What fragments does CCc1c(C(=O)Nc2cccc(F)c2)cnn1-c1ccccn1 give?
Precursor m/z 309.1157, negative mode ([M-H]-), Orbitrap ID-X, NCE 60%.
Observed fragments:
65.998 [31]
78.035 [343]
90.035 [90]
93.046 [999]
110.041 [805]
117.046 [44]
121.041 [21]
172.088 [45]
187.068 [22]
